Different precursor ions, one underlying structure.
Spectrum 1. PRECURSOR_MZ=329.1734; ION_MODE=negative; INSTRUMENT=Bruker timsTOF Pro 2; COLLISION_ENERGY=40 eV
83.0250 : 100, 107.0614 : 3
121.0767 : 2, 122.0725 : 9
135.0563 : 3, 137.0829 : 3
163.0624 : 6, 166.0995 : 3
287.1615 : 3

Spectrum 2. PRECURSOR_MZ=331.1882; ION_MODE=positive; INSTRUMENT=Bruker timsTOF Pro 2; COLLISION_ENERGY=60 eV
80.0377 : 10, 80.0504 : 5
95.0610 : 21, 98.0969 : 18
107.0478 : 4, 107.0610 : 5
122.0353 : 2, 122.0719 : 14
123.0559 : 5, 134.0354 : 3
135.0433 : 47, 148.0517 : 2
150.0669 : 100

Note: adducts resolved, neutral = 330.1807 from 329.1734 as [M-H]-; 330.1809 from 331.1882 as [M+H]+.
Question: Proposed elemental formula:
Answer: C16H22N6O2
Question: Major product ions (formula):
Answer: from the [M+H]+ precursor, 150.0669 C7H8N3O+; 122.0719 C6H8N3+; 98.0969 C6H12N+; 95.0610 C5H7N2+; 80.0377 C4H4N2+
Question: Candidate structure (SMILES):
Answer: CCc1ncc(NC(=O)N2CCCCCC2c2noc(C)n2)cn1
